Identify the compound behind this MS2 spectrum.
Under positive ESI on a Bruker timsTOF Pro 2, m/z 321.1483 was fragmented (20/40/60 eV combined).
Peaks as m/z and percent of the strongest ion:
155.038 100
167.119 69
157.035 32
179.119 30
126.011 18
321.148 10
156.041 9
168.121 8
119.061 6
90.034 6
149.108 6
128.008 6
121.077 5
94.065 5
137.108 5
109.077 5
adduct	[M+H]+
neutral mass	320.1404
precursor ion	C16H22ClN4O+
fragments	179.119 C10H15N2O+, 167.119 C9H15N2O+, 155.038 C7H8ClN2+, 149.108 C9H13N2+, 126.011 C6H5ClN+, 121.077 C7H9N2+, 119.061 C7H7N2+, 90.034 C6H4N+
formula	C16H21ClN4O
rdbe	8
groups	aniline nitrogen, pyridine, pyrazole, aryl chloride
name	rac-3-chloro-N-{[(2R,3S)-2-(1-ethyl-1H-pyrazol-4-yl)oxolan-3-yl]methyl}-4-methylpyridin-2-amine
smiles	CCn1cc(C2OCCC2CNc2nccc(C)c2Cl)cn1
